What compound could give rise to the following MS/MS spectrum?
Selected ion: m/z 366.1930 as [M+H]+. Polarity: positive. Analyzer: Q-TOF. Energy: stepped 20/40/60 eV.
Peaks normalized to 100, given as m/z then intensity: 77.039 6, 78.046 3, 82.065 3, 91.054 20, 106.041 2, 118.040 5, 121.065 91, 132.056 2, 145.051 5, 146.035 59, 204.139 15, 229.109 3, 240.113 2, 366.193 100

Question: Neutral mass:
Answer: 365.1852
Question: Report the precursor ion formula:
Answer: C20H24N5O2+
Question: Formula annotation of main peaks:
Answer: 204.139 C13H18NO+; 146.035 C7H4N3O+; 145.051 C7H5N4+; 121.065 C8H9O+; 118.040 C6H4N3+; 91.054 C7H7+; 78.046 C6H6+; 77.039 C6H5+
Question: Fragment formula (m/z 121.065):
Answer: C8H9O+
Question: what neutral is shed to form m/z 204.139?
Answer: C7H6N4O
Question: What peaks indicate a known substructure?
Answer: 91.054 = benzyl/tropylium; 77.039 = phenyl
Question: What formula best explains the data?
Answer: C20H23N5O2
Question: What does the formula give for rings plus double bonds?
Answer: 12
Question: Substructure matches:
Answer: amide; methoxy; tertiary amine; benzene ring; piperidine; pyrazole; pyrimidine
Question: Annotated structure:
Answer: COc1cccc(CN2CCC(NC(=O)c3cnn4cccnc34)CC2)c1
